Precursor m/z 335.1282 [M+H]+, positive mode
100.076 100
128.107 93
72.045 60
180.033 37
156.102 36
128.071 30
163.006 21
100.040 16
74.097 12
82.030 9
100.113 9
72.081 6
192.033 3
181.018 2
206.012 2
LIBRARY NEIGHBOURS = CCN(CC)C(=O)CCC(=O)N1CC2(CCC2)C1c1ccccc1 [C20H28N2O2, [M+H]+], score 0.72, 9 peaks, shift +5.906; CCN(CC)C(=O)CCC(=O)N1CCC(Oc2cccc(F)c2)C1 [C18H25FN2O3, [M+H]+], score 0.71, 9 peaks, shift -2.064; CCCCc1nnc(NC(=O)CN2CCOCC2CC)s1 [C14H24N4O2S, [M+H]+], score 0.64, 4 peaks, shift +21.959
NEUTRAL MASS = 334.1197
CANDIDATE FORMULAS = C14H18N6O2S (-0.8 ppm), C14H24ClN2O3P (-1.1 ppm), C16H19ClN4O2 (+3.8 ppm), C19H17F3O2 (+8.6 ppm); 76 CHNOPSFCl formulas within 10 ppm
FORMULA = C16H19ClN4O2
FRAGMENTS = 180.033 C8H7ClN3+; 156.102 C8H14NO2+; 128.107 C7H14NO+; 100.076 C5H10NO+; 72.045 C3H6NO+
SMILES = CCN(CC)C(=O)CCC(=O)Nc1ccc2cc(Cl)cnc2n1
INSTRUMENT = Bruker timsTOF Pro 2
COLLISION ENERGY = 60 eV
